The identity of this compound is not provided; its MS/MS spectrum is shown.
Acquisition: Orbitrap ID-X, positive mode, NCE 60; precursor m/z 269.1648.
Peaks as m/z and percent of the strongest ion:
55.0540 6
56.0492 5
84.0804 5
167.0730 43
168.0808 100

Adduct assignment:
[M+H]+
Neutral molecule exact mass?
268.1576
What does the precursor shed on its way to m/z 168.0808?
C5H11NO
List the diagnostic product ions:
84.0804 = tetrahydropyridinium (piperidine type)
State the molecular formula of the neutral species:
C17H20N2O
Index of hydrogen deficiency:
9
Structural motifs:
secondary amine; benzene ring; pyridine; piperidine
What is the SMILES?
c1ccc(C(OC2CCNCC2)c2ccccc2)nc1
